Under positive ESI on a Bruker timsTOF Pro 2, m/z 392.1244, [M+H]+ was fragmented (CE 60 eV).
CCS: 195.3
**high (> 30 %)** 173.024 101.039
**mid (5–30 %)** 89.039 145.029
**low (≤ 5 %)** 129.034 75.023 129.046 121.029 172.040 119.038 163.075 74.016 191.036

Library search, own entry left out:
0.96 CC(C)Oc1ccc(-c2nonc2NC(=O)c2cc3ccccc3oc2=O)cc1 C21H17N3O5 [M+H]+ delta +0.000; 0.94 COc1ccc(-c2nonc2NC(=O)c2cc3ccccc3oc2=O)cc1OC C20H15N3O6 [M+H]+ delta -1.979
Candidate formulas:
C21H17N3O5 (+0.8 ppm), C9H20F3N9OS2 (-3.3 ppm), C10H19F2N5O9 (+5.2 ppm), C9H14F5N9O3 (+8.0 ppm), C13H24F2NO8P (-9.3 ppm); 145 CHNOPSFCl formulas within 10 ppm
Anyone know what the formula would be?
C21H17N3O5
Detected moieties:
amide; benzene ring
Predicted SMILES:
n1onc(-c2ccc(OCCC)cc2)c1NC(=O)c1cc2ccccc2oc1=O
